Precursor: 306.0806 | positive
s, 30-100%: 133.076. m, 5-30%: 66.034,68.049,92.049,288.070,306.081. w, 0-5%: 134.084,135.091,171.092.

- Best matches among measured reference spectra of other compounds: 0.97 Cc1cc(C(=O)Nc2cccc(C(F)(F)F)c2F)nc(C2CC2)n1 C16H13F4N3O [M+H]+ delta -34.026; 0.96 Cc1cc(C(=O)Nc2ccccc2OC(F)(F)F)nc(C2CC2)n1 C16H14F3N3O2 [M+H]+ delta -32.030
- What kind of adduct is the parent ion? [M+H]+
- Possible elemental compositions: C15H13ClFN3O (+0.7 ppm), C14H13FN3O2P (+1.3 ppm), C17H17Cl2N (-1.6 ppm), C11H14F2N3O3P (-2.5 ppm); 27 CHNOPSFCl formulas within 5 ppm
- What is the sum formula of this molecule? C15H13ClFN3O
- What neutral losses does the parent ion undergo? H2O (water) to 288.070
- Equivalents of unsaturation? 10
- Canonical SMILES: Cc1cc(C(=O)Nc2ccc(F)cc2Cl)nc(C2CC2)n1
- Which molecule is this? N-(2-chloro-4-fluorophenyl)-2-cyclopropyl-6-methylpyrimidine-4-carboxamide
- Instrument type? Orbitrap ID-X
- CE: NCE 45
